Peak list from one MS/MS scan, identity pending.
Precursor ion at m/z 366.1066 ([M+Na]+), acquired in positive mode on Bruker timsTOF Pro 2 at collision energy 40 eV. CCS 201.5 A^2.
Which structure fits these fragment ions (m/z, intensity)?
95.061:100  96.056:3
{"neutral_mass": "343.1168", "precursor_ion": "C17H17N3NaO5+", "fragments": "95.061 C5H7N2+", "formula": "C17H17N3O5", "rdbe": "11", "groups": "ester, methoxy, benzene ring, pyrazole", "smiles": "C(=O)(OCc1cnn(C)c1)c1cc(-c2cc(OC)ccc2OC)on1"}
